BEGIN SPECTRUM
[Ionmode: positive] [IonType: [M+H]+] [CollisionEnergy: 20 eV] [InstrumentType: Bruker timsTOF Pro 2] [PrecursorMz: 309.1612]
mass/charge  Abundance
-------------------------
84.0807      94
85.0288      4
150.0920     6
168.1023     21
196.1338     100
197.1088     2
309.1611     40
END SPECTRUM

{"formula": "C16H21FN2O3", "smiles": "CCOC1CC1C(=O)N1CCCC(Oc2ncccc2F)C1"}
